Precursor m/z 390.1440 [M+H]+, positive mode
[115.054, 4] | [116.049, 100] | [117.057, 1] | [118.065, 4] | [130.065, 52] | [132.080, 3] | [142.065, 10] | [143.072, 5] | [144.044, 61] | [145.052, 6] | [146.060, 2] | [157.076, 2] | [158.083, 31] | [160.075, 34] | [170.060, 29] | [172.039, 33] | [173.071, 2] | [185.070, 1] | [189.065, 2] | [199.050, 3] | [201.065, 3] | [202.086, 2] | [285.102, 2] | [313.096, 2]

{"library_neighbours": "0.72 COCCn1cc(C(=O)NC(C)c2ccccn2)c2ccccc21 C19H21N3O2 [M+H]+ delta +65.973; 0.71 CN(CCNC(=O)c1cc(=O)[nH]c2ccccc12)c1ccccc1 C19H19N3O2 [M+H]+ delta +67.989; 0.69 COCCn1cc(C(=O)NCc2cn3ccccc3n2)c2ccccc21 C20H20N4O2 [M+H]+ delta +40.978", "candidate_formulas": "C16H20N7O3P (+0.5 ppm), C12H17F2N9O4 (-1.1 ppm), C22H19N3O4 (-2.1 ppm), C13H21FN7O4P (-2.4 ppm); 57 CHNOPSFCl formulas within 5 ppm", "formula": "C22H19N3O4", "fragments": "172.039 C10H6NO2+; 170.060 C11H8NO+; 160.075 C10H10NO+; 158.083 C10H10N2+; 144.044 C9H6NO+; 142.065 C10H8N+; 130.065 C9H8N+; 116.049 C8H6N+", "smiles": "c12ccccc1[nH]c(=O)cc2C(=O)NC(Cc1c[nH]c2ccccc12)C(=O)OC", "instrument": "Orbitrap ID-X", "collision_energy": "60% (normalized)"}
